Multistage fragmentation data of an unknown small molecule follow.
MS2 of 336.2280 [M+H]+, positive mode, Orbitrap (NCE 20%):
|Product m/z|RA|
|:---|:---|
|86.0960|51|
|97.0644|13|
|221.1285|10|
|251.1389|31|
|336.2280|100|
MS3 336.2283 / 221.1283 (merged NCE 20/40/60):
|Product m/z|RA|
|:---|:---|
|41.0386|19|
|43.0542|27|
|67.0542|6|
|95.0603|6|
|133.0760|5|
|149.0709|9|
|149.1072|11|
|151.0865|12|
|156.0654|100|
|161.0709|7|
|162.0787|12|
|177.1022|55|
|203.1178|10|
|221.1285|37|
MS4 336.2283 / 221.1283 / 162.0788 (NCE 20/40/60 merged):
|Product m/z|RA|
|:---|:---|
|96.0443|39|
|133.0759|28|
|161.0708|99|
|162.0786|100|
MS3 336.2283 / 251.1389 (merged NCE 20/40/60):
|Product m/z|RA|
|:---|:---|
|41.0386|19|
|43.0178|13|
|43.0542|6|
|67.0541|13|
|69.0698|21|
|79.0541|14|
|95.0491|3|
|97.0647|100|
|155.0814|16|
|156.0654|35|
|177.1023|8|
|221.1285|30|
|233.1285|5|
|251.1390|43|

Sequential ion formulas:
C18H30N3O3+, minus C6H13NO gives C12H17N2O2+, minus C3H7O gives C9H10N2O+
C18H30N3O3+, minus C5H11N gives C13H19N2O3+
What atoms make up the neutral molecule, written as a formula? C18H29N3O3. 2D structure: CC(C)c1cc(C(=O)NCC2(N3CCCCC3)CCOCC2)no1.
